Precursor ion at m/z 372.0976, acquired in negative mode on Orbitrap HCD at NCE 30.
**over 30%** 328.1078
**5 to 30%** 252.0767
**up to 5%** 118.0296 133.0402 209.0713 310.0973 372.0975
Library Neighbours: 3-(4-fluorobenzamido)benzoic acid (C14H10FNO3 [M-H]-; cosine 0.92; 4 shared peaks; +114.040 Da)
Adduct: [M-H]-
Formula: C21H15N3O4
Precursor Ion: C21H14N3O4-
Neutral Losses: CO2 (carbon dioxide) to 328.1078
Class: Triazoles
Groups: carboxylic acid; phenol; benzene ring
Smiles: c1(-c2nc(-c3ccccc3O)n(-c3ccc(C(=O)O)cc3)n2)ccccc1O
Name: Deferasirox
